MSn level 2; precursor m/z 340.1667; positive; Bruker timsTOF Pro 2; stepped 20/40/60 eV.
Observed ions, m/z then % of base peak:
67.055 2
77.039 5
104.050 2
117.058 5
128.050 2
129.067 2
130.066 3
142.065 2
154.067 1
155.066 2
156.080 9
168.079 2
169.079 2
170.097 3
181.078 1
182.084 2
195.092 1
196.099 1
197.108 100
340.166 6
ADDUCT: [M+H]+
CANDIDATE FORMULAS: C19H21N3O3 (+3.3 ppm), C9H19F2N9O3 (+4.5 ppm), C14H27FNO5P (-4.9 ppm), C14H27F2N3S2 (-6.0 ppm), C13H26FN3O4S (-10.0 ppm); 44 CHNOPSFCl formulas within 10 ppm
FORMULA: C19H21N3O3
RDBE: 11
SMILES: O=C1CCC(C(=O)OCc2nn(-c3ccccc3)c3c2CCC3)CN1
